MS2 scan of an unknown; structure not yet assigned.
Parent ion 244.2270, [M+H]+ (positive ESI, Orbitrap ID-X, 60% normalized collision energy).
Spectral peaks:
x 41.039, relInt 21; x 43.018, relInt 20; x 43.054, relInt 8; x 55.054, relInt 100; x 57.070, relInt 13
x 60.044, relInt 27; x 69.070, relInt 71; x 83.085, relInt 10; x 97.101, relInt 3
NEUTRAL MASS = 243.2198
FORMULA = C14H29NO2
CLASS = Organic oxygen compounds > Organooxygen compounds > Alcohols and polyols
GROUPS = amide, alcohol, long alkyl chain
SMILES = CC(=O)NCCCCCCCCCC(C)(C)O
NAME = N-(10-hydroxy-10-methylundecyl)acetamide
